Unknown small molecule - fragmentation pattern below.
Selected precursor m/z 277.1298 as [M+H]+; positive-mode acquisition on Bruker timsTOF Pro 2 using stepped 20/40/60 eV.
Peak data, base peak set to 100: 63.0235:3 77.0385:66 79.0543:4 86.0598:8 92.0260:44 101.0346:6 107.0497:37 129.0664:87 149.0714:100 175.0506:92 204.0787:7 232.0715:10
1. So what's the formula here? C13H16N4O3
2. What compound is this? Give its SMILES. n1oc(NCC(=O)NCC)nc1-c1cccc(OC)c1
